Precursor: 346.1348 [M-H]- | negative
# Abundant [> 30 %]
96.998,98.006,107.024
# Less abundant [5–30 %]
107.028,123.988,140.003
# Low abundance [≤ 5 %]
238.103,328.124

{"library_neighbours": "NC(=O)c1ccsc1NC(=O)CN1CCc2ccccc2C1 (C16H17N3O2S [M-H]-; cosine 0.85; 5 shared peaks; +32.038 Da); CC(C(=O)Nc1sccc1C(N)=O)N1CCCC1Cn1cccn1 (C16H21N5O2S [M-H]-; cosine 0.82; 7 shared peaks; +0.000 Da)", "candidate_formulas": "C10H20F3N5O5 (+1.2 ppm), C16H21N5O2S (+1.4 ppm), C15H26Cl2F3N (+7.6 ppm); 63 CHNOPSFCl formulas within 10 ppm", "formula": "C16H21N5O2S", "fragments": "238.103 C11H16N3OS-, 98.006 C4H4NS-, 96.998 C4H3NS-", "smiles": "Cn1cc(C2CCN(CC(=O)Nc3sccc3C(N)=O)CC2)cn1", "instrument": "Bruker timsTOF Pro 2", "collision_energy": "60 eV", "ccs": "180.5"}
